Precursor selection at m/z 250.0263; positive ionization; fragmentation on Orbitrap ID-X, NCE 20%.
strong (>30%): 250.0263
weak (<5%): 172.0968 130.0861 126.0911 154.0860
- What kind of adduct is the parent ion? [M+H]+
- Possible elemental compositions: C12H8ClNO3 (-1.0 ppm), C8H6F3N3OS (+2.6 ppm), C6H11F3NO2PS (-4.0 ppm), C7H8ClF4NO2 (+4.2 ppm), C6H8F4NO3P (+4.9 ppm); 16 CHNOPSFCl formulas within 5 ppm
- Give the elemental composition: C12H8ClNO3
